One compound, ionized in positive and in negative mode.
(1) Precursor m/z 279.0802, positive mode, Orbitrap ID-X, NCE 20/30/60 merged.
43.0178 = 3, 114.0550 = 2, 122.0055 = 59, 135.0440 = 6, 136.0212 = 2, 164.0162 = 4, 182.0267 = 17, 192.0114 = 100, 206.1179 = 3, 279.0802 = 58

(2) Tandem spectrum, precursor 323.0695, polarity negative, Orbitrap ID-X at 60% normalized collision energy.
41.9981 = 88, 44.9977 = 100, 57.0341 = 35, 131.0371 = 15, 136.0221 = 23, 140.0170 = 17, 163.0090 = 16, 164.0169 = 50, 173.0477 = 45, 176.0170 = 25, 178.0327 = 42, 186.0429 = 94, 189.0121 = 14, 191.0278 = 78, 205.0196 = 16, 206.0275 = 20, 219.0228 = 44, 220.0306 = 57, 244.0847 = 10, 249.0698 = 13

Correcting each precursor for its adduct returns 278.0729 from 279.0802 as [M+H]+; 278.0713 from 323.0695 as [M+HCOO]-.
Q: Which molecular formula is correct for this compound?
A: C13H14N2O3S
Q: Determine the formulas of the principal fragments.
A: from the [M+HCOO]- precursor, 220.0306 C10H8N2O2S-, 219.0228 C10H7N2O2S-, 191.0278 C9H7N2OS-, 164.0169 C8H6NOS-, 41.9981 CNO-
Q: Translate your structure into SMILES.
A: CC1(O)CN(C(=O)c2ccc3c(c2)NC(=O)CS3)C1
